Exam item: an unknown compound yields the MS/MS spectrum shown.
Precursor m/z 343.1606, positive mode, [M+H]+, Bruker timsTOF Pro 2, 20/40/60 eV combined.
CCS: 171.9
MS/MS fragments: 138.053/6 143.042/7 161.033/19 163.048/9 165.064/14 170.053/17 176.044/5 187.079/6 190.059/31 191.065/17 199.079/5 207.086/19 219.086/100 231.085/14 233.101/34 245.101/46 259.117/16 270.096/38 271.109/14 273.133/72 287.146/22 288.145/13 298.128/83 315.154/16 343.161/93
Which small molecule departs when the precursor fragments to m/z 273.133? CH2N4
Formula: C13H17F3N8
Degree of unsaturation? 8
Substructure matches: aniline nitrogen, piperidine, pyrimidine, trifluoromethyl
Which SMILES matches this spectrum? CN(C)c1cc(C(F)(F)F)nc(N2CCCC(c3nnn[nH]3)C2)n1
